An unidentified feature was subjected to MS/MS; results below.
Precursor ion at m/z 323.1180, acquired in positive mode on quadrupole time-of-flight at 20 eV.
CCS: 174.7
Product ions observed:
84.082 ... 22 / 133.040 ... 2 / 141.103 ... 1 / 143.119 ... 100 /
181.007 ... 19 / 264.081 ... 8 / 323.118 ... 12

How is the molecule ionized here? [M+H]+. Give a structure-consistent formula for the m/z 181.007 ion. C7H5N2O2S+. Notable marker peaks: 84.082 = tetrahydropyridinium (piperidine type). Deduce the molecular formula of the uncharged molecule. C14H18N4O3S. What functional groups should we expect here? amide, sulfonamide, pyridine, piperidine. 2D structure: CNC(=O)C1CCCCN1S(=O)(=O)c1c[nH]c2ncccc12.
